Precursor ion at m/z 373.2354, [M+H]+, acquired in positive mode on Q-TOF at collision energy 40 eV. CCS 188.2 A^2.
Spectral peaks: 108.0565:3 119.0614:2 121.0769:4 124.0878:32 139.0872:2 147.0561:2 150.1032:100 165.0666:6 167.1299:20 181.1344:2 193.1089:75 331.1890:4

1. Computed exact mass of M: 372.2274
2. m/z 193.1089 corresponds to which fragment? C9H13N4O+
3. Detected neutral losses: C3H6 (propene) to 331.1890
4. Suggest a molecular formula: C19H28N6O2
5. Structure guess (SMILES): C1CCCc2nnc(C(C)NC(=O)C3CCOC3c3ccnn3C(C)C)n21
